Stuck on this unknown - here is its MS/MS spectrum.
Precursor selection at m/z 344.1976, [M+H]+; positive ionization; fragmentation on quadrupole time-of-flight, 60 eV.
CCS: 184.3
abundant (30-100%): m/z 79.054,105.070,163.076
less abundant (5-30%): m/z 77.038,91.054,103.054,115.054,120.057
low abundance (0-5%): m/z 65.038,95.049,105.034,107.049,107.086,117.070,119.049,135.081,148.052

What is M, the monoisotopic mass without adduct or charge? 343.1896. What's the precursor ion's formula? C19H26N3O3+. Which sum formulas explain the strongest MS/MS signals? 163.076 C10H11O2+; 119.049 C8H7O+; 115.054 C9H7+; 105.070 C8H9+; 103.054 C8H7+; 91.054 C7H7+; 79.054 C6H7+; 77.038 C6H5+. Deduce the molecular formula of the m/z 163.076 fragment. C10H11O2+. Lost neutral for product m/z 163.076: C9H15N3O. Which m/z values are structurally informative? 105.034 = benzoyl, 77.038 = phenyl. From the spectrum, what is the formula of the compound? C19H25N3O3. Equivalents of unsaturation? 9. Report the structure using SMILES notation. COc1c(C)cc(C(=O)NC2CCC(Cc3nnc(C)o3)C2)cc1C.
